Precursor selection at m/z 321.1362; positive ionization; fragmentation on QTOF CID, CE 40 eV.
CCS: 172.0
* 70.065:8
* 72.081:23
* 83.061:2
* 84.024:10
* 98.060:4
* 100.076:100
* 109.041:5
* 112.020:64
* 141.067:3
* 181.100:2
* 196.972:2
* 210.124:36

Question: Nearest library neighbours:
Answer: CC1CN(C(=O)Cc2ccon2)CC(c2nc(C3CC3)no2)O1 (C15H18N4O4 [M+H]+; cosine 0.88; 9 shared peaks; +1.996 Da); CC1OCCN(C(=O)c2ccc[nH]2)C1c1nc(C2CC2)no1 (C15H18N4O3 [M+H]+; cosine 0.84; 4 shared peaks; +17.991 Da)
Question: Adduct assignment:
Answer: [M+H]+
Question: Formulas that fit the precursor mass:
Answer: C14H25Cl2F3 (+1.2 ppm), C15H17FN4O3 (+1.4 ppm), C9H18FN8O2P (+4.6 ppm), C10H20N6O4S (+7.0 ppm); 51 CHNOPSFCl formulas within 10 ppm
Question: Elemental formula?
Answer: C15H17FN4O3
Question: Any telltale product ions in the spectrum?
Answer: 100.076 = methylene-morpholinium
Question: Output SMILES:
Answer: CC1CN(C(=O)c2cc(F)c[nH]2)CC(c2nc(C3CC3)no2)O1
